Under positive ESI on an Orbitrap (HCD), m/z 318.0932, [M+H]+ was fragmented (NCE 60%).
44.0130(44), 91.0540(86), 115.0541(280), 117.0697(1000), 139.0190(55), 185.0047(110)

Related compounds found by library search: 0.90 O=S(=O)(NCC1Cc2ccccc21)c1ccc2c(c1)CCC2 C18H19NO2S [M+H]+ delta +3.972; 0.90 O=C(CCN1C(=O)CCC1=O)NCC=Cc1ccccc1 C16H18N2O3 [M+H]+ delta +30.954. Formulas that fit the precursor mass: C17H13F2NO3 (-1.3 ppm), C12H13F6NO2 (+2.8 ppm), C12H22ClF2NS2 (+2.8 ppm), C10H19ClF2N3O2P (-3.9 ppm); 32 CHNOPSFCl formulas within 5 ppm. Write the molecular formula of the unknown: C17H13F2NO3. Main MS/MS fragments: 185.0047 C8H3F2O3+, 117.0697 C9H9+, 115.0541 C9H7+. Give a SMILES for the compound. O=C(NC1Cc2ccccc2C1)c1ccc2c(c1)OC(F)(F)O2.
